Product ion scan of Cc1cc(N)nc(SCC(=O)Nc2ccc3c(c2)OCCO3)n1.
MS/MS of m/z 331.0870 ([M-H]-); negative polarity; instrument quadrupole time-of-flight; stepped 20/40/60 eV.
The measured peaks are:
#mz  relative abundance
257.1048  100
229.0738  35
140.0290  15
106.0417  14
331.0877  10
72.9761  10
122.0253  6
147.0189  6
Ion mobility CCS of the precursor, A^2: 181.0
